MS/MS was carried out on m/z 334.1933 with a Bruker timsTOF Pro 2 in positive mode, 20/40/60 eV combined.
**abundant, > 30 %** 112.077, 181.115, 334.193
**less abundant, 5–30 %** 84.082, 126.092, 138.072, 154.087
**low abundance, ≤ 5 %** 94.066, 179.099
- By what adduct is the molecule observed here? [M+H]+
- Uncharged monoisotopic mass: 333.1853
- So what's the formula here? C18H24FN3O2
- In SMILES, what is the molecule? CC(=O)N1CCC(C(=O)N2CCN(c3ccccc3F)CC2)CC1
